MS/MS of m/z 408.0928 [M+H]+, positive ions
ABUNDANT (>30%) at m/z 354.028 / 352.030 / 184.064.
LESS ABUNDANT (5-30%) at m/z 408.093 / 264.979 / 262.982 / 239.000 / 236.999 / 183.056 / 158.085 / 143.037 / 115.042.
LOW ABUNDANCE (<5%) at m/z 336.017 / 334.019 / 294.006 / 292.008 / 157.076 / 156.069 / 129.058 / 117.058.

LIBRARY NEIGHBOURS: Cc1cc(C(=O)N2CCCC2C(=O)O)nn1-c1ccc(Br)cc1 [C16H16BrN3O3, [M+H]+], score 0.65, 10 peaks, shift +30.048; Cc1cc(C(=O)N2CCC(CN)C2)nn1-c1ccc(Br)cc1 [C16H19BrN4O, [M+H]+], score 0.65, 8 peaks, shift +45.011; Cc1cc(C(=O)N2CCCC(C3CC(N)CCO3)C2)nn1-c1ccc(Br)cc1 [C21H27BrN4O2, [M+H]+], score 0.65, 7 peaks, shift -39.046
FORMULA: C18H22BrN3O3
FRAGMENTS: 352.030 C14H15BrN3O3+; 262.982 C11H8BrN2O+; 184.064 C11H8N2O+; 183.056 C11H7N2O+; 158.085 C10H10N2+
SMILES: Cc1cc(C(=O)NCCC(=O)OC(C)(C)C)nn1-c1ccc(Br)cc1
INSTRUMENT: Bruker timsTOF Pro 2
COLLISION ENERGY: 20/40/60 eV combined
CCS: 198.1
